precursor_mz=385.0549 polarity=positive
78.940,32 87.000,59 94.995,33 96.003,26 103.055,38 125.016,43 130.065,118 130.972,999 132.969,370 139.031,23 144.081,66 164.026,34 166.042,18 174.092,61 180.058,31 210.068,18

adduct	[M+H]+
candidate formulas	C11H14ClFN4O8 (-2.1 ppm), C17H18Cl2N2O2S (+2.7 ppm), C10H14ClF5N4O2S (+7.8 ppm); 214 CHNOPSFCl formulas within 10 ppm
formula	C17H18Cl2N2O2S
diagnostic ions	125.016 = chlorobenzyl
groups	amide; tertiary amine; benzene ring; morpholine; thiophene; aryl chloride
smiles	O=C(CN1CCOC(c2ccccc2Cl)C1)NCc1ccc(Cl)s1
instrument	Bruker timsTOF Pro 2
collision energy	60 eV
ccs	192.3
